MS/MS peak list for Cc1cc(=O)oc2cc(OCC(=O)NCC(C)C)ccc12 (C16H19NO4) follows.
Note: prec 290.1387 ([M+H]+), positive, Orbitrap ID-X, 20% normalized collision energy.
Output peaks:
high | 177.0546 [C10H9O3+], 290.1385 [C16H20NO4+]
mid | 114.0911 [C6H12NO+]
low | 57.0698 [C4H9+], 72.0806 [C4H10N+], 86.0962 [C5H12N+], 163.0753 [C10H11O2+], 189.0548 [C11H9O3+]
